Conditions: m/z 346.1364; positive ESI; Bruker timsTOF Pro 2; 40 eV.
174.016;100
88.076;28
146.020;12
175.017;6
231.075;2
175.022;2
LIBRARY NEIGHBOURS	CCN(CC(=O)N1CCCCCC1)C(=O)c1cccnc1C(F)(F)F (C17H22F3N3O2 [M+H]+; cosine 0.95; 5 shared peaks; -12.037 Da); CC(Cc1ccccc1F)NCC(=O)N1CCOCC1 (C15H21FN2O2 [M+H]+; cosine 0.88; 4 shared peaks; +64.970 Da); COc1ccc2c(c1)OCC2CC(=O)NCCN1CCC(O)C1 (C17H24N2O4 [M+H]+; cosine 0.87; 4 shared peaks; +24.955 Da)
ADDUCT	[M+H]+
FORMULA	C15H18F3N3O3
PRECURSOR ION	C15H19F3N3O3+
GROUPS	amide, pyridine, morpholine, trifluoromethyl
SMILES	c1(C(=O)NC(CC)C(=O)N2CCOCC2)cccnc1C(F)(F)F
